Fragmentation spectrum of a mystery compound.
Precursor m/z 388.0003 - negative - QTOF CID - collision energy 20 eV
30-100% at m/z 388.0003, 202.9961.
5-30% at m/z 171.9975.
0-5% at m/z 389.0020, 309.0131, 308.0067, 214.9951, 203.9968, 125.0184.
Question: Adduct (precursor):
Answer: [M-H]-
Question: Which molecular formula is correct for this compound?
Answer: C14H13ClFN3O3S2
Question: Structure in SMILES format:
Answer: CS(=O)(=O)Nc1nc2c(s1)CN(C(=O)c1ccc(F)c(Cl)c1)CC2
